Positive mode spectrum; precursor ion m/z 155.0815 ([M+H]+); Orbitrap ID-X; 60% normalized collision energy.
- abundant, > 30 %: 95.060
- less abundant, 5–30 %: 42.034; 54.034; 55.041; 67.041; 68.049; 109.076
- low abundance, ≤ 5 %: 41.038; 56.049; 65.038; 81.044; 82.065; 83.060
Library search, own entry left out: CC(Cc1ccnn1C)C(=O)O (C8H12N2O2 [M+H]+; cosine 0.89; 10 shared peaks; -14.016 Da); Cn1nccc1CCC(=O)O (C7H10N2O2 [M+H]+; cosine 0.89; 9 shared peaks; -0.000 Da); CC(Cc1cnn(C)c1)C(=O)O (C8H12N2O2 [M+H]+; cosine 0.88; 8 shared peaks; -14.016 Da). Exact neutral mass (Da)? 154.0742. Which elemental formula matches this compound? C7H10N2O2. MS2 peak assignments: 109.076 C6H9N2+, 95.060 C5H7N2+, 83.060 C4H7N2+, 81.044 C4H5N2+, 41.038 C3H5+. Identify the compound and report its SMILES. Cn1ccc(CCC(=O)O)n1. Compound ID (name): 3-(1-methyl-1H-pyrazol-3-yl)propanoic acid.
